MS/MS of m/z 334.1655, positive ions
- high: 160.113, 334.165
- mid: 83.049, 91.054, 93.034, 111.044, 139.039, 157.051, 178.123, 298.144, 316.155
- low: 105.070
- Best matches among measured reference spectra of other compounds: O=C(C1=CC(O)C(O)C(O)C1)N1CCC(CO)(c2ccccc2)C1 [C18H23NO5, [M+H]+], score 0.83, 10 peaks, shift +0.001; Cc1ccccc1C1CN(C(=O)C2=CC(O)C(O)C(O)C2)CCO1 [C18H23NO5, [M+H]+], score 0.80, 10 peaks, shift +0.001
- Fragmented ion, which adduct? [M+H]+
- Monoisotopic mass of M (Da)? 333.1576
- Write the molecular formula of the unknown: C18H23NO5
- Main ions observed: 316.155 C18H22NO4+; 160.113 C11H14N+; 83.049 C5H7O+
- Which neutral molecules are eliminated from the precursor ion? H2O (water) to 316.155
- Structure, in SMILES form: CC1CN(C(=O)C2=CC(O)C(O)C(O)C2)CC(c2ccccc2)O1
- MS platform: Bruker timsTOF Pro 2
- Energy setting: stepped 20/40/60 eV
- CCS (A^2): 183.4
